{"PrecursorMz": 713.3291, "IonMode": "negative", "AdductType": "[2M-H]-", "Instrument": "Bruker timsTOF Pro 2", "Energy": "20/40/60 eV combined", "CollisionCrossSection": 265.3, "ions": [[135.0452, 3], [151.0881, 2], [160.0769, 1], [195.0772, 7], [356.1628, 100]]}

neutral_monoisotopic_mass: 357.1689
Composition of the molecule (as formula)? C19H23N3O4
Formula, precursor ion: C38H45N6O8-
Major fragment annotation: 356.1628 C19H22N3O4-, 195.0772 C9H11N2O3-
Which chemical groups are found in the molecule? amide, phenol, benzene ring, morpholine, pyrazole
Molecular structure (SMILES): Cn1cc(C(=O)N2CCOC(c3cccc(O)c3)C2)c(C2CCOC2)n1
